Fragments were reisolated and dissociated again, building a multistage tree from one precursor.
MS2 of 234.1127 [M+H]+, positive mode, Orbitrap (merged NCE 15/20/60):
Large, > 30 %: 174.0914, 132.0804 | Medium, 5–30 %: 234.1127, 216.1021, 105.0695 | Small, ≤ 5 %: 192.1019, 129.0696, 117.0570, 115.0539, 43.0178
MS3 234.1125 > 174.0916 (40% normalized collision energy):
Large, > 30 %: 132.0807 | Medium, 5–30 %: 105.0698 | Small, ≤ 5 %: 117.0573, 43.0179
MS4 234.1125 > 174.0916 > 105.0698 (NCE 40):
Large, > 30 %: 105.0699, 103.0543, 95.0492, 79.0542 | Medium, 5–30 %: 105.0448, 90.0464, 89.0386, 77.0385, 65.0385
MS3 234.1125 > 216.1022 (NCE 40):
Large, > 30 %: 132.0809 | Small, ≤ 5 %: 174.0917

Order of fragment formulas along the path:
C13H16NO3+ -(C2H4O2)-> C11H12NO+ -(C3H3NO)-> C8H9+
C13H16NO3+ -(H2O)-> C13H14NO2+
{"formula": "C13H15NO3", "class": "Tetrahydroisoquinolines", "smiles": "CC(=O)N1CCc2ccccc2C1CC(=O)O"}
